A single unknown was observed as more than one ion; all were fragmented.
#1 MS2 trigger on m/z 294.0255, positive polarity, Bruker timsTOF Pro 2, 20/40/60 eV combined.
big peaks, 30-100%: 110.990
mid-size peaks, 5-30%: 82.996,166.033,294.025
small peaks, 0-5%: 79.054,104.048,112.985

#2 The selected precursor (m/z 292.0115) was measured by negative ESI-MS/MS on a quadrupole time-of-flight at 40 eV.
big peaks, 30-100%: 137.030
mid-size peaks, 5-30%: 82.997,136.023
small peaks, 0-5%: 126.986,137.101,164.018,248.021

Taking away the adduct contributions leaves 293.0182 from 294.0255 as [M+H]+; 293.0188 from 292.0115 as [M-H]-.
FORMULA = C13H11NO3S2
FRAGMENTS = from the [M+H]+ precursor, 166.033 C8H8NOS+, 110.990 C5H3OS+, 82.996 C4H3S+
SMILES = O=C(Nc1sc2c(c1C(=O)O)CCC2)c1ccsc1
